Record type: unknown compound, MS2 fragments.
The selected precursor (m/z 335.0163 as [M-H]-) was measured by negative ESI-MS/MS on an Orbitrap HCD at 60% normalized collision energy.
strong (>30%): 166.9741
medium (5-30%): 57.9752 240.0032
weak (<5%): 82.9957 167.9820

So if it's [M-H]-, the molecule itself is 335.0163 + 1.0073 = 336.0236 Da.
With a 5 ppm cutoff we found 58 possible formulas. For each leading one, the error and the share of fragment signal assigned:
C14H12N2O4S2 -0.8 ppm, 100%
C8H11F3N2O7S -1.0 ppm, 100%
C9H13ClN6O2S2 +1.7 ppm, 100%
C11H10F2N2O6S +2.4 ppm, 100%
Fragment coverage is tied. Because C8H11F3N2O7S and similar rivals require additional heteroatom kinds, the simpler C14H12N2O4S2 is chosen (-0.8 ppm; RDBE 10).
Fragment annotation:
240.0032 C9H8N2O2S2-, loss of C5H3O2
167.9820 C6H4N2S2-, loss of C8H7O4
166.9741 C6H3N2S2-, loss of C8H8O4
57.9752 CNS-, loss of C13H11NO4S
Substructure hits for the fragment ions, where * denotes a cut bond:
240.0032 *Nc1sc(C(=O)OCC)c(C)c1SC#N
167.9820 *Nc1sc(*)c(C)c1SC#N
166.9741 *Nc1sc(*)c(C)c1SC#N
In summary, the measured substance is CCOC(=O)c1sc(NC(=O)c2ccco2)c(SC#N)c1C, of composition C14H12N2O4S2.
